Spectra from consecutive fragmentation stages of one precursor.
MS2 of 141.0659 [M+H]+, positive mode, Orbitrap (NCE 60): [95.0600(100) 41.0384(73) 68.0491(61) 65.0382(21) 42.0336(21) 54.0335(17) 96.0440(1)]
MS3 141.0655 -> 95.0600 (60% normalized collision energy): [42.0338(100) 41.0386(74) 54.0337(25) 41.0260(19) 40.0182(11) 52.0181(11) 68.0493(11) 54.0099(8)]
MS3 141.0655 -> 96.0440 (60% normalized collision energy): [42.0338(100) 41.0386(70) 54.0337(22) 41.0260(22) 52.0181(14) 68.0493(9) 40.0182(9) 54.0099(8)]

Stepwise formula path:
C6H9N2O2+ -(CH2O2)-> C5H7N2+
C6H9N2O2+ -(CH3NO)-> C5H6NO+
{"formula": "C6H8N2O2", "smiles": "Cc1cnn(CC(=O)O)c1", "name": "2-(4-methyl-1H-pyrazol-1-yl)acetic acid"}
